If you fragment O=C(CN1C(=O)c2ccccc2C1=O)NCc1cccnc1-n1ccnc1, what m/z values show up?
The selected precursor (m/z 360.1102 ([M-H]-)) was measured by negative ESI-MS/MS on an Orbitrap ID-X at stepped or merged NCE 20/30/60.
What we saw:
BIG PEAKS (over 30%): [360.109 [C19H14N5O3-]; 146.024 [C8H4NO2-]]
MID-SIZE PEAKS (5 to 30%): [199.062 [C10H7N4O-]; 160.040 [C9H6NO2-]; 144.056 [C8H6N3-]; 132.045 [C8H6NO-]; 67.030 [C3H3N2-]; 41.998 [CNO-]]
SMALL PEAKS (up to 5%): [292.072 [C16H10N3O3-]; 253.072; 93.046; 50.003 [C3N-]]
